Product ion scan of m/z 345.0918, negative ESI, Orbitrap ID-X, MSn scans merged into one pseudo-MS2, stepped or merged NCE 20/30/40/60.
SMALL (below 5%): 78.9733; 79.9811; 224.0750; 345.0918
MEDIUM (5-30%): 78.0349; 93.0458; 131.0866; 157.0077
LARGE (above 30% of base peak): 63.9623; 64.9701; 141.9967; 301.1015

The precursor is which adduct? [M-H]-. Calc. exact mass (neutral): 346.0987. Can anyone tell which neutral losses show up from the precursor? CO2 (carbon dioxide) to 301.1015. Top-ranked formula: C17H18N2O4S. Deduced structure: O=C(O)c1cncc(S(=O)(=O)N2CCC(Cc3ccccc3)C2)c1.
